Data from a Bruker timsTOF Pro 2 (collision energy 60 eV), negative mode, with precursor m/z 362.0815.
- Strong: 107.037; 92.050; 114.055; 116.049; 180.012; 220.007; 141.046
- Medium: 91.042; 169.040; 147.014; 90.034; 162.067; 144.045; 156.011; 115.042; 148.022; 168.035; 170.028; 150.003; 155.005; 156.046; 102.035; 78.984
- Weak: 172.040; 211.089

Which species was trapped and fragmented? [M-H]-
Candidate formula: C16H17N3O5S
Molecular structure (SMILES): CS(=O)(=O)c1ccccc1-n1cc(C(=O)N2CCCC2C(=O)O)cn1
